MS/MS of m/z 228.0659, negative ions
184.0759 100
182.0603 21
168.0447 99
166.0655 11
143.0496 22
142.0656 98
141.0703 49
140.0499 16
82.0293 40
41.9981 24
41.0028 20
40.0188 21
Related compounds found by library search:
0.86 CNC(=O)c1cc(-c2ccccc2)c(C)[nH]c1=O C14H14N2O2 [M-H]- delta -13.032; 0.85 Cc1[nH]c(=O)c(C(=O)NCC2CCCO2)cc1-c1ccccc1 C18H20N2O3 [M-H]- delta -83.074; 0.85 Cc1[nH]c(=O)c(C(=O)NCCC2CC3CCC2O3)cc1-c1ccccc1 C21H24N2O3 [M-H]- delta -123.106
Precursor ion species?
[M-H]-
Suggest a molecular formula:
C13H11NO3
Top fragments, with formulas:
184.0759 C12H10NO-; 182.0603 C12H8NO-; 168.0447 C11H6NO-; 166.0655 C12H8N-; 142.0656 C10H8N-; 140.0499 C10H6N-; 41.9981 CNO-
Substructure-indicative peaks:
41.9981 = cyanate
Determine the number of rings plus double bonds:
9
Proposed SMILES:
Cc1[nH]c(=O)c(C(=O)O)cc1-c1ccccc1
Instrument:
Orbitrap ID-X
Collision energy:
60% (normalized)
